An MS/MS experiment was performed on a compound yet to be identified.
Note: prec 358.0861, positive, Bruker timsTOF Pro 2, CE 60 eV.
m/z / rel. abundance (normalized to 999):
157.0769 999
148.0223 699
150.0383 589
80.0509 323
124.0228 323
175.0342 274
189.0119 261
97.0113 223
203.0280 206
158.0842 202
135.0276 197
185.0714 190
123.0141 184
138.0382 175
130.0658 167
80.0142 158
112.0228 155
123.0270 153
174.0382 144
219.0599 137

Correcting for [M+H]+, the parent compound comes out at 358.0861 - 1.0073 = 357.0788 Da.
Formula: C17H15N3O4S, +1.4 ppm, RDBE 12 (one of 111 candidates at 10 ppm).
Product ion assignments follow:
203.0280 C10H7N2OS+, loss of C7H9NO3
189.0119 C9H5N2OS+, loss of C8H11NO3
175.0342 C9H7N2S+, loss of C8H9NO4
97.0113 C5H5S+, loss of C12H11N3O4
80.0509 C5H6N+, loss of C12H10N2O4S
Structural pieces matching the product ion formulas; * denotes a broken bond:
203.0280 *Cn1nc(-c2ccc(C)s2)ccc1=O
189.0119 *n1nc(-c2ccc(C)s2)ccc1=O
97.0113 *c1ccc(C)s1
The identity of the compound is Cc1ccc(-c2ccc(=O)n(CCOc3ccccc3[N+](=O)[O-])n2)s1, formula C17H15N3O4S.
